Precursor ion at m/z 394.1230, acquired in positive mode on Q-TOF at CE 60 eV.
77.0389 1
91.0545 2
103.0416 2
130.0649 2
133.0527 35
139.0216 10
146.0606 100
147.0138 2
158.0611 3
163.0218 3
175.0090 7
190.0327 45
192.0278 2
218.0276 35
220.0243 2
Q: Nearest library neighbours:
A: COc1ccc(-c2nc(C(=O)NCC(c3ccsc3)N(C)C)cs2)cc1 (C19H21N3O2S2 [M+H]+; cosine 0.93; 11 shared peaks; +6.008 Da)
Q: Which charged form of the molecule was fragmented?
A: [M+H]+
Q: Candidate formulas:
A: C21H19N3O3S (+2.6 ppm), C10H19ClF3N7O4 (+4.6 ppm), C11H29ClN5O2PS2 (-8.0 ppm), C11H21F2N3O10 (-9.6 ppm), C18H29Cl2NS2 (+9.9 ppm); 147 CHNOPSFCl formulas within 10 ppm
Q: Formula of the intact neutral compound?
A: C21H19N3O3S
Q: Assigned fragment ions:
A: 190.0327 C10H8NOS+; 146.0606 C9H8NO+; 133.0527 C8H7NO+
Q: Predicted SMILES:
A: COc1ccc(-c2nc(C(=O)N3Cc4ccccc4CC3C(N)=O)cs2)cc1
